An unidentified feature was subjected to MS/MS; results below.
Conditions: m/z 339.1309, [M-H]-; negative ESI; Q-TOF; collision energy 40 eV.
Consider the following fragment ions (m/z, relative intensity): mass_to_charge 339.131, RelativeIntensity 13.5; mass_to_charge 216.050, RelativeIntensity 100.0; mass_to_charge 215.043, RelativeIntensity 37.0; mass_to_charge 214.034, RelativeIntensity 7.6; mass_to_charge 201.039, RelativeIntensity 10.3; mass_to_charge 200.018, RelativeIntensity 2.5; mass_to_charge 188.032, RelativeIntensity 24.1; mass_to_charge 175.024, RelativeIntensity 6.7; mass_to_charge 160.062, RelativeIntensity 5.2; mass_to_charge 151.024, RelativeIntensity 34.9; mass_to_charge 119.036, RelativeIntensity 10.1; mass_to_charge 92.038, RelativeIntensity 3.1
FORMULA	C13H15F3N8
SMILES	C(F)(F)(F)c1nc2nc(C)cc(NCCCc3ncnn3C)n2n1
